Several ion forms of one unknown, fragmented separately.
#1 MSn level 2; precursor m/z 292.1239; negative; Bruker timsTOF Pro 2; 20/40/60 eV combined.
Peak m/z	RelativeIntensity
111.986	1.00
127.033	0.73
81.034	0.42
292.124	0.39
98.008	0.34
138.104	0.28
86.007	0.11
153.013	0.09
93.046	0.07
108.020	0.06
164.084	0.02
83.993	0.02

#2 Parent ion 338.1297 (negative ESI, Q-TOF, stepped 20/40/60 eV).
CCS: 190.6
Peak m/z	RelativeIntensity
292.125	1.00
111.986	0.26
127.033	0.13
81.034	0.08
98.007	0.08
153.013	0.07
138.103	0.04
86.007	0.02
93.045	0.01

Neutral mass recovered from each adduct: 293.1312 from 292.1239 as [M-H]-; 293.1315 from 338.1297 as [M+HCOO]-.
1. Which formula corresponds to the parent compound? C13H19N5OS
2. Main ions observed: from the [M+HCOO]- precursor, 292.125 C13H18N5OS-; 153.013 C6H5N2OS-; 138.103 C7H12N3-; 127.033 C5H7N2S-; 98.007 C4H4NS-
3. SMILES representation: Cc1ncc(CNC(=O)Nc2cnn(C(C)(C)C)c2)s1
